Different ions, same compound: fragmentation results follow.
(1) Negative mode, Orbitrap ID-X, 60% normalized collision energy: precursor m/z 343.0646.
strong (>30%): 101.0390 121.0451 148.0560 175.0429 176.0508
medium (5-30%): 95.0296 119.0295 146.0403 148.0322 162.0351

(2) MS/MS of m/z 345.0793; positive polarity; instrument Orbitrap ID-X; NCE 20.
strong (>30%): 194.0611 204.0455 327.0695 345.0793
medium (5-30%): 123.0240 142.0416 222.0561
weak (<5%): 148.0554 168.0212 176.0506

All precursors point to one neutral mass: 344.0719 from 343.0646 as [M-H]-; 344.0720 from 345.0793 as [M+H]+.
{"formula": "C18H14ClFN2O2", "fragments": "from the [M-H]- precursor, 148.0560 C9H7FN-; 146.0403 C9H5FN-; 95.0296 C6H4F-", "smiles": "Cc1c(Cl)cccc1NC(=O)Cc1cc(-c2ccc(F)cc2)on1"}
